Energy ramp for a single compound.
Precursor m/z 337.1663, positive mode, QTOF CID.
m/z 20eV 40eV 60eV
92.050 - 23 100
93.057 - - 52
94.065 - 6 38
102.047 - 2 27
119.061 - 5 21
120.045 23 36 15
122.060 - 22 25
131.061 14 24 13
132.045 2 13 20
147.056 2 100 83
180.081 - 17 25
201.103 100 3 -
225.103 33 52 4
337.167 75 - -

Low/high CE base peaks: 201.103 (C12H13N2O+) / 92.050 (C6H6N+).
Ion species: [M+H]+. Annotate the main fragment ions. 225.103 C14H13N2O+, 201.103 C12H13N2O+, 147.056 C8H7N2O+, 132.045 C8H6NO+, 131.061 C8H7N2+, 122.060 C7H8NO+, 120.045 C7H6NO+, 119.061 C7H7N2+. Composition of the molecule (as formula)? C19H20N4O2. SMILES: CCCc1nc(C(NC(=O)c2ccc(C)nc2)c2ccccc2)no1.
